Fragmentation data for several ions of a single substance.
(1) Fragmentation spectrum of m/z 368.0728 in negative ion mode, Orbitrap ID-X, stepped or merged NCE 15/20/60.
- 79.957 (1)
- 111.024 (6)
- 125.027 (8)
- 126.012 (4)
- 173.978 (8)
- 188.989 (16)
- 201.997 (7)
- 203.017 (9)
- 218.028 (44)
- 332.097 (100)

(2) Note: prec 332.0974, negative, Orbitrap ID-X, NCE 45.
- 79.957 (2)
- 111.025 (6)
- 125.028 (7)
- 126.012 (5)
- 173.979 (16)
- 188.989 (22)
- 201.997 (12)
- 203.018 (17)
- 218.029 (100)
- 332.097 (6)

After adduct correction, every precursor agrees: 333.1034 from 368.0728 as [M+Cl]-, 333.1047 from 332.0974 as [M-H]-.
{"formula": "C14H20FNO5S", "fragments": "from the [M-H]- precursor, 218.029 C8H9FNO3S-, 111.025 C6H4FO-", "smiles": "CCOc1ccc(S(=O)(=O)NCC2(O)CCOCC2)cc1F"}
